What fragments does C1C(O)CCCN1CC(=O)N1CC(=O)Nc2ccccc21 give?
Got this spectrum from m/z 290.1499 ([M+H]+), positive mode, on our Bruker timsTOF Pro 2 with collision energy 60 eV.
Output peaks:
- + 0-5%: 133.052,80.051,94.066,104.051,81.058,105.058,119.061
- ++ 5-30%: 84.082,86.061,133.077
- +++ 30-100%: 114.092,96.082
CCS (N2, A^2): 171.2
